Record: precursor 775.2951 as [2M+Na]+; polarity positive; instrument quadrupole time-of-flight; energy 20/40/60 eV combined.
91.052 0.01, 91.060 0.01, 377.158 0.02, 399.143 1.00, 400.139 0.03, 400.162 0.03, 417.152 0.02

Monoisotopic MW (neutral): 376.1535
What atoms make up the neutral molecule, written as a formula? C21H20N4O3
Give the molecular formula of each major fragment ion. 399.143 C21H20N4NaO3+
Which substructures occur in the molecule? amide, benzene ring, pyrazole
Structure, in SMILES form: CC(C)c1c(C(=O)Nc2ccc3oc(=O)[nH]c3c2)cnn1Cc1ccccc1
Identified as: 1-benzyl-N-(2-oxo-2,3-dihydro-1,3-benzoxazol-5-yl)-5-(propan-2-yl)-1H-pyrazole-4-carboxamide
